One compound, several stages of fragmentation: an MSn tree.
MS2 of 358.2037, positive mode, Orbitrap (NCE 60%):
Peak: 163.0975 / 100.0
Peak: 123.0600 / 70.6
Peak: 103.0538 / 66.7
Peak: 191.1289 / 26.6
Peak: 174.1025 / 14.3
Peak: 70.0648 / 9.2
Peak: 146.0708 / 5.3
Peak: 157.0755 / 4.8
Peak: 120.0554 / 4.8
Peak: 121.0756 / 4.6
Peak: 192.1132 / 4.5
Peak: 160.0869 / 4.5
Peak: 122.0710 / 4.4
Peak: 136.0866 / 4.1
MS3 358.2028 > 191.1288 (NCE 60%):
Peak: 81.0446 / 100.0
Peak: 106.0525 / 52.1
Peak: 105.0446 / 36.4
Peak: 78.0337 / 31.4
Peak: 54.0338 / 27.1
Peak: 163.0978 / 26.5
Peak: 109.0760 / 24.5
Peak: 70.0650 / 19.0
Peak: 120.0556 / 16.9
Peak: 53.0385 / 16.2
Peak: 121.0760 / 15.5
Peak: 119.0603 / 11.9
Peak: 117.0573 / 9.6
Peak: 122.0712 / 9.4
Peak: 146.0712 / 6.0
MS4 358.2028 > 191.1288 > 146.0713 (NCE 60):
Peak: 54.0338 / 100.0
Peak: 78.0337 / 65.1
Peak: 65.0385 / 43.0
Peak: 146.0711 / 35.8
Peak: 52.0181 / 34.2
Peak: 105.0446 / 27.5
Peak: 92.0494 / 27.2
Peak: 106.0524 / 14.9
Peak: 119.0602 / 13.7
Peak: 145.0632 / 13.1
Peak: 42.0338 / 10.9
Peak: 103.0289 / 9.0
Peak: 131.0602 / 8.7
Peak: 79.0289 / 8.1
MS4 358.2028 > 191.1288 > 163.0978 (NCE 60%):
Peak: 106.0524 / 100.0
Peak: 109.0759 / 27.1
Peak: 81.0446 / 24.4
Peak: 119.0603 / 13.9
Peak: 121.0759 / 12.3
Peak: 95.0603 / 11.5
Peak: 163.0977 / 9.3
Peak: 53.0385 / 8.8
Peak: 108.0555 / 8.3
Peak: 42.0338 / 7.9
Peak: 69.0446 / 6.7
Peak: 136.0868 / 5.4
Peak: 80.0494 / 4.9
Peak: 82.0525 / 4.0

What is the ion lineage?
C19H25FN5O+ -(C9H10FNO)-> C10H15N4+ -(C2H7N)-> C8H8N3+
C19H25FN5O+ -(C9H10FNO)-> C10H15N4+ -(C2H4)-> C8H11N4+
Precursor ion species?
[M+H]+
Neutral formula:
C19H24FN5O
Predicted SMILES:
Cc1nc(C(N)=O)nc(N2CCC(NC(C)c3ccccc3F)C2)c1C
